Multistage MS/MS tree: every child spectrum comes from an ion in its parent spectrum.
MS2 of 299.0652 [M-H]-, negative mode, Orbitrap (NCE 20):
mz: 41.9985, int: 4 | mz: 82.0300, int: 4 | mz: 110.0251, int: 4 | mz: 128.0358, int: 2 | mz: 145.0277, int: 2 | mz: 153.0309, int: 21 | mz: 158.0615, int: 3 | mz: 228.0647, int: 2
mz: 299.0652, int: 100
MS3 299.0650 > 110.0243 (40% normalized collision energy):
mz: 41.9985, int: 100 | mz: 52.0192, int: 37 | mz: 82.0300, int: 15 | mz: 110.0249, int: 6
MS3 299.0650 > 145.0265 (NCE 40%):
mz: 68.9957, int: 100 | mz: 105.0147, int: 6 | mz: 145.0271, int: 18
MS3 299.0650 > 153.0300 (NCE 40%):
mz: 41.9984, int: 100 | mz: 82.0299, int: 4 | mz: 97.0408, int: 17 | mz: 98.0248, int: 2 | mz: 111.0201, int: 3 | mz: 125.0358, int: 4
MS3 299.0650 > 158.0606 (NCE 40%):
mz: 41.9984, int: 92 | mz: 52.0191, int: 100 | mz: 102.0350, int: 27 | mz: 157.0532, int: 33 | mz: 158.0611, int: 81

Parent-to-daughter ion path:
C13H10F3N2O3- -(C8H6F3NO)-> C5H4NO2-
C13H10F3N2O3- -(C6H6N2O3)-> C7H4F3-
C13H10F3N2O3- -(C7H5F3)-> C6H5N2O3-
C13H10F3N2O3- -(C3H2F3NO2)-> C10H8NO-
FORMULA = C13H11F3N2O3
SMILES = C1(=O)CCC(NC(=O)c2ccccc2C(F)(F)F)C(=O)N1
